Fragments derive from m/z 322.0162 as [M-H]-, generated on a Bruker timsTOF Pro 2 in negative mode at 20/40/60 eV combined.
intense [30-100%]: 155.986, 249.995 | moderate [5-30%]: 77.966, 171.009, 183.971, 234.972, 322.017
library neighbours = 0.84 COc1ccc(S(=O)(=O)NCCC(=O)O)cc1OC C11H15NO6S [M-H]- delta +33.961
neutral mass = 323.0230
formula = C11H14ClNO6S
groups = carboxylic acid; methoxy; sulfonamide; benzene ring; aryl chloride
smiles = COc1cc(Cl)c(S(=O)(=O)NCCC(=O)O)cc1OC
name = 3-(2-chloro-4,5-dimethoxybenzenesulfonamido)propanoic acid
